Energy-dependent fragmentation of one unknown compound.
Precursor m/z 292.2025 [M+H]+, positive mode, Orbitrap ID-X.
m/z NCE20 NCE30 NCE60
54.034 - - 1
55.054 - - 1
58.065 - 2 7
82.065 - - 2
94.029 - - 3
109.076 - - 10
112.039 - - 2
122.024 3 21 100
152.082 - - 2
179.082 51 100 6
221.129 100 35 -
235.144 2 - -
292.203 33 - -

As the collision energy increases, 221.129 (C12H17N2O2+) gives way to 122.024 (C6H4NO2+) as the dominant ion.
Interpreted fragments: 221.129 C12H17N2O2+; 179.082 C9H11N2O2+; 122.024 C6H4NO2+. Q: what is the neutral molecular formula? C16H25N3O2. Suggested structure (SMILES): CC(C)Oc1ccc(C(=O)NCC(C)N(C)C2CC2)cn1.
